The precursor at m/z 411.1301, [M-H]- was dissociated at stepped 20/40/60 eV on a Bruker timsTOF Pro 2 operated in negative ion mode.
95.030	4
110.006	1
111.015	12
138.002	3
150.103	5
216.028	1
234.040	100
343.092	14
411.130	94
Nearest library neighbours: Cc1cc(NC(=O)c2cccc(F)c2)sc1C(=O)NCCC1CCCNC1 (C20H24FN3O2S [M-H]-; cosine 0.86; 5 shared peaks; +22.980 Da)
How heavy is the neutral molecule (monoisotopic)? 412.1369
Formulas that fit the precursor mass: C11H26ClFN4O9 (+0.3 ppm), C21H21FN4O2S (+1.1 ppm), C20H23ClF2N2O3 (+2.1 ppm), C18H19F3N4O4 (+3.7 ppm), C21H16N8O2 (-5.4 ppm); 188 CHNOPSFCl formulas within 10 ppm
MolecularFormula: C21H21FN4O2S
Identify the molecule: 3-fluoro-N-{5-[2-(1H-imidazol-2-yl)piperidine-1-carbonyl]-4-methylthiophen-2-yl}benzamide
SMILES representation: c1ccc(F)cc1C(=O)Nc1cc(C)c(C(=O)N2CCCCC2c2ncc[nH]2)s1
